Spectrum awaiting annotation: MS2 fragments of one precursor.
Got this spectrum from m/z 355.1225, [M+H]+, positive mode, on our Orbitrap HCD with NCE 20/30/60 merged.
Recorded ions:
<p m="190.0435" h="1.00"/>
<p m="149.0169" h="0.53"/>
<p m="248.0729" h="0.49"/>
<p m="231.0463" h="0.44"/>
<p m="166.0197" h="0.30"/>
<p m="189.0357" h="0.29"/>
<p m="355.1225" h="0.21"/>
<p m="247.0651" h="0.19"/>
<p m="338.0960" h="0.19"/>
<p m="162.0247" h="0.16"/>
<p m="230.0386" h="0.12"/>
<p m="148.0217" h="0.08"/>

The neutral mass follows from [M+H]+ as 355.1225 - 1.0073 = 354.1152 Da.
5 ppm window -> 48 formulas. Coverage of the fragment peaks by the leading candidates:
C12H17F3N4O5 +0.3 ppm, 92%
C18H18N4O2S +0.5 ppm, 100%
C15H19FN4O3S -2.7 ppm, 95%
C13H19ClN8S +2.9 ppm, 87%
Note: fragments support C18H18N4O2S best. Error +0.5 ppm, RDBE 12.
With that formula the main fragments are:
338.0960 C18H16N3O2S+, loss of ammonia (H3N)
247.0651 C11H11N4OS+, loss of C7H8O
230.0386 C11H8N3OS+, loss of C7H11NO
190.0435 C9H8N3S+, loss of C9H11NO2
Q: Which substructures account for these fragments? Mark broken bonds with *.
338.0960 *C(=O)CSc1nnc(COc2ccccc2C)n1-c1ccccc1
247.0651 *Cc1nnc(SCC(N)=O)n1-c1ccccc1
230.0386 *Cc1nnc(SCC(*)=O)n1-c1ccccc1
The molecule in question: A2ti-2 (C18H18N4O2S), SMILES Cc1ccccc1OCc1nnc(SCC(N)=O)n1-c1ccccc1.
